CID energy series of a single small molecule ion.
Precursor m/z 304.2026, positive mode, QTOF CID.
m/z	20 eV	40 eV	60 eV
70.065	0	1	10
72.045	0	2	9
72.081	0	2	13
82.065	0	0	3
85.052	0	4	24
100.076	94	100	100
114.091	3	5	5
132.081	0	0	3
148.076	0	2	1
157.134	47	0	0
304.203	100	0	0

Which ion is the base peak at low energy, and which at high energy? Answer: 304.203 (C17H26N3O2+) and 100.076 (C5H10NO+), respectively.
Q: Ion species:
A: [M+H]+
Q: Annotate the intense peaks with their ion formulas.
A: 157.134 C8H17N2O+; 100.076 C5H10NO+; 85.052 C4H7NO+; 72.081 C4H10N+
Q: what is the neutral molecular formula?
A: C17H25N3O2
Q: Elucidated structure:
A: c1ccc2c(c1)N(C(=O)C(C)NCC1CN(C)CCO1)CC2
